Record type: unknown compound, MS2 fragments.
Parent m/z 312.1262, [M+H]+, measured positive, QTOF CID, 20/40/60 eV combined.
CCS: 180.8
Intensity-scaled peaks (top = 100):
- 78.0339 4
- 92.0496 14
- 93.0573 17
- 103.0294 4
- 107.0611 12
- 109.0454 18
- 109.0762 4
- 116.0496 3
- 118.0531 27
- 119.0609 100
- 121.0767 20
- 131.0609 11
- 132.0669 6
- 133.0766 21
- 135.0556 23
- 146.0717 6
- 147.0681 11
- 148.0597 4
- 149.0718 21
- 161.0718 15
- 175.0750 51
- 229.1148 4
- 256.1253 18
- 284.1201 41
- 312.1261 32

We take [M+H]+, so the intact neutral weighs 312.1262 - 1.0073 = 311.1189 Da.
Mass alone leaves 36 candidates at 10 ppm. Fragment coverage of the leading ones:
C13H15F2N5O2 -1.5 ppm, 98%
C16H14FN5O +2.2 ppm, 98%
C14H19FN3O2P -3.1 ppm, 98%
C15H19ClFN3O -3.7 ppm, 93%
C11H17N7O2S +8.0 ppm, 93%
Fragment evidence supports C16H14FN5O and C13H15F2N5O2 equally; accepted formula C16H14FN5O at +2.2 ppm with RDBE 12.
Interpretation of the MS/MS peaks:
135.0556 C7H7N2O+, loss of C9H8FN3
119.0609 C7H7N2+, loss of C9H8FN3O
109.0762 C6H9N2+, loss of C10H6FN3O
109.0454 C7H6F+, loss of C9H9N5O; fluorobenzyl
103.0294 C6H3N2+, loss of C10H12FN3O
92.0496 C6H6N+, loss of C10H9FN4O
78.0339 C5H4N+, loss of C11H11FN4O
Candidate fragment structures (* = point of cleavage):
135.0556 *C(=O)Nc1cccnc1C
109.0762 *Nc1cccnc1C
109.0454 *Cc1cccc(F)c1
92.0496 *c1cccnc1C
Taken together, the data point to c1ccc(F)cc1Cn1cc(C(=O)Nc2cccnc2C)nn1 (C16H14FN5O).
